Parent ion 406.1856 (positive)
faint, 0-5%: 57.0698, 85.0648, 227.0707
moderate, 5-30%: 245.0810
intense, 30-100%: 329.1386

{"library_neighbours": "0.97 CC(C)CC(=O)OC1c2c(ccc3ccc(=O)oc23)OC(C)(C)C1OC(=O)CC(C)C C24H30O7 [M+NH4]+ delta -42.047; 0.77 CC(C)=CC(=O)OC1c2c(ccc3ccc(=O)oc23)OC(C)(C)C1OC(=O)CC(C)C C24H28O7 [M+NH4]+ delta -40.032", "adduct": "[M+NH4]+", "neutral_mass": "388.1522", "candidate_formulas": "C21H24O7 (-1.1 ppm), C19H30Cl2N2S (+2.8 ppm), C10H20F4N10S (-3.0 ppm), C13H22FN8O3P (-4.8 ppm); 61 CHNOPSFCl formulas within 5 ppm", "formula": "C21H24O7", "fragments": "329.1386 C19H21O5+; 245.0810 C14H13O4+; 227.0707 C14H11O3+", "diagnostic_ions": "57.0698 = butyl cation", "groups": "ester, benzene ring", "name": "Visnadine", "smiles": "C1(OC(C)=O)c2c(ccc3ccc(=O)oc23)OC(C)(C)C1OC(=O)C(C)CC", "instrument": "Orbitrap ID-X", "collision_energy": "15% (normalized)"}
